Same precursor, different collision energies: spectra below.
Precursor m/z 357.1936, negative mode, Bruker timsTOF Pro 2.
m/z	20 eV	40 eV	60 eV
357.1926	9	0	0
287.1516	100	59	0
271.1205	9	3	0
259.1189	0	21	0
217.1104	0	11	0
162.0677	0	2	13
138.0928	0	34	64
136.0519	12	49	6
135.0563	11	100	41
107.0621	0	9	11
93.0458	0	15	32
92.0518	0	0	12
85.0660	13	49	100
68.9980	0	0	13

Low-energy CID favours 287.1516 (C15H19N4O2-), whereas high-energy CID favours 85.0660 (C5H9O-).
Adduct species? [M-H]-
For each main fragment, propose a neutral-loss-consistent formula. 287.1516 C15H19N4O2-; 259.1189 C13H15N4O2-; 217.1104 C11H13N4O-; 162.0677 C8H8N3O-; 138.0928 C8H12NO-; 136.0519 C6H6N3O-; 135.0563 C7H7N2O-; 93.0458 C5H5N2-
Molecular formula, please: C19H26N4O3
Any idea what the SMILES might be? Cc1cnc(C(=O)N2CCC(NC(=O)CC3(O)CCC3)C23CCC3)cn1
